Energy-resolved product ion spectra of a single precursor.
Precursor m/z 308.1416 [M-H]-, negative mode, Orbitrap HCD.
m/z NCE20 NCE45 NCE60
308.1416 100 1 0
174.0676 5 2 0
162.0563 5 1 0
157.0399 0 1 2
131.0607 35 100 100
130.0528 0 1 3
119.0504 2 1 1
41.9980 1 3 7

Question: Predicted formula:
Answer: C18H19N3O2
Question: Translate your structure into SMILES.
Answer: COc1cccc(CCNC(=O)Nc2c[nH]c3ccccc23)c1
